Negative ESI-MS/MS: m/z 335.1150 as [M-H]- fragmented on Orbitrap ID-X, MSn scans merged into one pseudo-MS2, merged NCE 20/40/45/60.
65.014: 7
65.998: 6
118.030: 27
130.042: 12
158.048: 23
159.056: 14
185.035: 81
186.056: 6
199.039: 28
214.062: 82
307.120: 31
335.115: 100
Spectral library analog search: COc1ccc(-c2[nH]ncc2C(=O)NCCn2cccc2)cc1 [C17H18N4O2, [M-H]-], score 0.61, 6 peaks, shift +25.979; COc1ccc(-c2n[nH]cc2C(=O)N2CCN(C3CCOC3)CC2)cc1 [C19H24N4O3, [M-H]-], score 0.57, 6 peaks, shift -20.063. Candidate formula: C18H16N4O3. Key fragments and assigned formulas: 307.120 C17H15N4O2-; 214.062 C11H8N3O2-; 185.035 C10H5N2O2-. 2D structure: CN(Cc1ccncc1)C(=O)c1cn[nH]c1-c1ccc2c(c1)OCO2.
